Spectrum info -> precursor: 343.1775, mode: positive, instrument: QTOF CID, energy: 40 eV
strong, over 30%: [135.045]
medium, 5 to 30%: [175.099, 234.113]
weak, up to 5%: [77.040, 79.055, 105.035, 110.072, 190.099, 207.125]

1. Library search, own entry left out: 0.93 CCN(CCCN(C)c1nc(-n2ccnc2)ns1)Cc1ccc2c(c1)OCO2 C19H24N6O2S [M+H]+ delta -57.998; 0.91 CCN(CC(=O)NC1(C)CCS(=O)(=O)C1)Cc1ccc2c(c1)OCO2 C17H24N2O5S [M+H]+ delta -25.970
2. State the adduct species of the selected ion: [M+H]+
3. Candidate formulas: C15H23FN4O4 (-0.3 ppm), C18H22N4O3 (+3.0 ppm), C15H26N4O3S (-6.8 ppm), C15H28F2O4S (+7.6 ppm); 46 CHNOPSFCl formulas within 10 ppm
4. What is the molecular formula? C18H22N4O3
5. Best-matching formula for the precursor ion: C18H23N4O3+
6. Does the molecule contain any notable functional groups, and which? methoxy, tertiary amine, benzene ring, pyrrolidine
7. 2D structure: O1COc2cccc(CN3CC(OC)CC3c3nc(C4CC4)n[nH]3)c21
